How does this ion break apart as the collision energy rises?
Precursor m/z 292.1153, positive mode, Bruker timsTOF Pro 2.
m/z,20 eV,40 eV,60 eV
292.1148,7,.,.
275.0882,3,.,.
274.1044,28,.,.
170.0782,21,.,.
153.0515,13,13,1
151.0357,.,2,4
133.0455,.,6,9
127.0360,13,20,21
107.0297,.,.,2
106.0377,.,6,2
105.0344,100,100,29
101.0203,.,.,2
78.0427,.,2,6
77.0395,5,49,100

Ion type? [M+H]+
Can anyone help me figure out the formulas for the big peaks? 274.1044 C16H14F2NO+, 170.0782 C9H10F2N+, 153.0515 C9H7F2+, 127.0360 C7H5F2+
Proposed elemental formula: C16H15F2NO2
2D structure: O=C(NCC(O)Cc1ccc(F)cc1F)c1ccccc1
